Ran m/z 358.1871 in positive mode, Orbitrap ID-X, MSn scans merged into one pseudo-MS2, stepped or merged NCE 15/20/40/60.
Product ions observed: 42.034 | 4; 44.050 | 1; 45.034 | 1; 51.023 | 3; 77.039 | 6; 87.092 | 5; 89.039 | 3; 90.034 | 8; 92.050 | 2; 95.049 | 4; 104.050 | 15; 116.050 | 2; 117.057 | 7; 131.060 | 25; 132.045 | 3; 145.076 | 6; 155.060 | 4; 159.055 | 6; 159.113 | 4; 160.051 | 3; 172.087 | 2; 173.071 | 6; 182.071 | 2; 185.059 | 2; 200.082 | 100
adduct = [M+H]+
neutral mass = 357.1801
formula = C18H23N5O3
precursor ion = C18H24N5O3+
diagnostic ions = 77.039 = phenyl
smiles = Cc1ccn(-c2ccccc2NC(=O)N2CCN(C(=O)C(C)O)CC2)n1
